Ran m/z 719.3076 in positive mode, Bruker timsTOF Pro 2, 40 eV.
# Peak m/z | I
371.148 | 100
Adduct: [2M+Na]+
Formula: C20H20N4O2
Precursor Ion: C40H40N8NaO4+
